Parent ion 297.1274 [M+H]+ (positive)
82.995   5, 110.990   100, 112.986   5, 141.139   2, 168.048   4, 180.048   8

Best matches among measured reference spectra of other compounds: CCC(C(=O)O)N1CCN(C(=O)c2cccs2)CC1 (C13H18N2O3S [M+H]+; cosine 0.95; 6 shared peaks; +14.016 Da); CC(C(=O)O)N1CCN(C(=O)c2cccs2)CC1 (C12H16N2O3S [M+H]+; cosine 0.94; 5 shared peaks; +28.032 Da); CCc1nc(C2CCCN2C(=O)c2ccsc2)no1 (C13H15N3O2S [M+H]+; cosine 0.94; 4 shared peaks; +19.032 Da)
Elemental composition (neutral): C14H20N2O3S
Fragment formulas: 180.048 C9H10NOS+, 110.990 C5H3OS+, 82.995 C4H3S+
Structure, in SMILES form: CCC(C(=O)O)N1CCCN(C(=O)c2ccsc2)CC1
MS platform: Bruker timsTOF Pro 2
Energy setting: 40 eV
CCS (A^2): 164.2
